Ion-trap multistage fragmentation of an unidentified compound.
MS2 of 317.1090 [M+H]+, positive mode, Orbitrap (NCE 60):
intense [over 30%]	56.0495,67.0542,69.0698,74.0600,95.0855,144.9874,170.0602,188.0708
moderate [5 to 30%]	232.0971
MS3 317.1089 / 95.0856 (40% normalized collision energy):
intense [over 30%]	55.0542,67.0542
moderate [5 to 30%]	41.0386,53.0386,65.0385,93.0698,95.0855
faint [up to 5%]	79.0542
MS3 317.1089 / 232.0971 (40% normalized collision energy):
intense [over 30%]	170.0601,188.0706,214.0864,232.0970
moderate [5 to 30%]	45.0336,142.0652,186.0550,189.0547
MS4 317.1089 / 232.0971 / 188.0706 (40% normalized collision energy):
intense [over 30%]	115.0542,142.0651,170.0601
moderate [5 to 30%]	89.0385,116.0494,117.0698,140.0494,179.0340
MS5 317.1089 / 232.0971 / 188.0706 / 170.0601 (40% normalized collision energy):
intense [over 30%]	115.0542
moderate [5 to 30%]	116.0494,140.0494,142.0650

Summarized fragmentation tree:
C14H22ClN2O2S+, minus C7H11ClN2O2S gives C7H11+
- Neutral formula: C14H21ClN2O2S
- Output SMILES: CC1(C)CC(NC(=O)NCCc2ccc(Cl)s2)CCO1
